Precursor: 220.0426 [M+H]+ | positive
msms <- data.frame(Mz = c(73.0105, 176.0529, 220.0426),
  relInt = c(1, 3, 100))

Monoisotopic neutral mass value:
219.0354
What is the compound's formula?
C11H9NO2S
What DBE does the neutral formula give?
8
SMILES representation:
Cc1csc(-c2ccc(C(=O)O)cc2)n1
Instrument:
Orbitrap ID-X
Which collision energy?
NCE 20%
